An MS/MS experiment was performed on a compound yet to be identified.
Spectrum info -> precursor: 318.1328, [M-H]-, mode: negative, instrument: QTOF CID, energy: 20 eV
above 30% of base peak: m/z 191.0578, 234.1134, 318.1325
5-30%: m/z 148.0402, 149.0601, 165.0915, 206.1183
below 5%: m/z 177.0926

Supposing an [M-H]- ion, M works out to 318.1328 + 1.0073 = 319.1401 Da.
Formula: C15H20F3NO3, +1.7 ppm, RDBE 5 (one of 38 candidates at 10 ppm).
Fragment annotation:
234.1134 C13H16NO3-, loss of C2H3F3
206.1183 C12H16NO2-, loss of C3H3F3O
191.0578 C10H9NO3-, loss of C5H10F3
165.0915 C10H13O2-, loss of C5H6F3NO
149.0601 C9H9O2-, loss of C6H10F3NO
We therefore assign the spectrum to COc1cc(C(C)NC(=O)CC(F)(F)F)ccc1OC(C)C, a compound of formula C15H20F3NO3.
